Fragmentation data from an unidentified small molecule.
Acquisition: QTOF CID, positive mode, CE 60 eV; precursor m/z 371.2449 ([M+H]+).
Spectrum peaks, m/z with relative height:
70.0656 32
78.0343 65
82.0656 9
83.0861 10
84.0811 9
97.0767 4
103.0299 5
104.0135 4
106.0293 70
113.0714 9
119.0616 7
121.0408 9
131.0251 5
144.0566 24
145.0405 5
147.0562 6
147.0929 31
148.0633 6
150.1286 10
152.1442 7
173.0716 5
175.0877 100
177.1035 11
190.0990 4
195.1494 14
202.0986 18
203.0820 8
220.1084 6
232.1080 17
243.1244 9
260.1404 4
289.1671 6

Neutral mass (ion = [M+H]+): 371.2449 - 1.0073 = 370.2376 Da.
Even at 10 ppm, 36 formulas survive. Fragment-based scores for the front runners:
C21H30N4O2 +2.0 ppm, 100%
C16H31ClN8 +4.3 ppm, 89%
C14H27FN10O +6.2 ppm, 89%
C17H26N10 +9.3 ppm, 79%
Fragments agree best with C21H30N4O2, which has 9 rings plus double bonds and a +2.0 ppm error.
Peak-by-peak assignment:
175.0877 C10H11N2O+, loss of C11H20N2O
147.0929 C9H11N2+, loss of C12H20N2O2
106.0293 C6H4NO+, loss of C15H27N3O
78.0343 C5H4N+, loss of C16H27N3O2
70.0656 C4H8N+, loss of C17H23N3O2; pyrrolinium (proline/pyrrolidine immonium)
Hit: N-[1-(cyclopentylmethyl)pyrrolidin-3-yl]-6-(pyrrolidine-1-carbonyl)pyridine-2-carboxamide, C21H30N4O2, O=C(NC1CCN(CC2CCCC2)C1)c1cccc(C(=O)N2CCCC2)n1
